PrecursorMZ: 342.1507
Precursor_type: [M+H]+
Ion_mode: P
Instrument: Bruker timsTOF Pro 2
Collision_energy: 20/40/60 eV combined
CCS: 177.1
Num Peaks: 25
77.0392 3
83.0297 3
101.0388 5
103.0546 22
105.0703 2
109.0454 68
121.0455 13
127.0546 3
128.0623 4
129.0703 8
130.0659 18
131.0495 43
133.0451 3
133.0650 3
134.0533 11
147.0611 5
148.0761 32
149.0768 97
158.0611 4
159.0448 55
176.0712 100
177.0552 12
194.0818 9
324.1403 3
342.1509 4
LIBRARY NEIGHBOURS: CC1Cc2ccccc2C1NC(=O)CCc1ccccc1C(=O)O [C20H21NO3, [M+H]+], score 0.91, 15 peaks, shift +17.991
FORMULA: C20H20FNO3
DIAGNOSTIC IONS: 109.0454 = fluorobenzyl
GROUPS: carboxylic acid, amide, benzene ring, aryl fluoride
SMILES: O=C(CCc1ccccc1C(=O)O)NC1(c2ccccc2F)CCC1
NAME: 2-(2-{[1-(2-fluorophenyl)cyclobutyl]carbamoyl}ethyl)benzoic acid
